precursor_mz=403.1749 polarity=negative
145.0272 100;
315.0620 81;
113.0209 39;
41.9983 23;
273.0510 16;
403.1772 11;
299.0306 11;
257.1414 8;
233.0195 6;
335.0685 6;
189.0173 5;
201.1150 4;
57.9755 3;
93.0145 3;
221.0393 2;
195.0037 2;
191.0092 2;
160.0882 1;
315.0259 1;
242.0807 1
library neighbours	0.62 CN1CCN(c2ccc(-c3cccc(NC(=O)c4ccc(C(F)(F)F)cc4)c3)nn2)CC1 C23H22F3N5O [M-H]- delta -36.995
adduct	[M-H]-
candidate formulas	C20H34Cl2N2S (+0.5 ppm), C21H23F3N4O (-0.5 ppm), C11H30ClN8O4P (+1.4 ppm), C14H29FN2O10 (+3.8 ppm); 56 CHNOPSFCl formulas within 5 ppm
formula	C21H23F3N4O
precursor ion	C21H22F3N4O-
instrument	Orbitrap ID-X
collision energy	NCE 45%
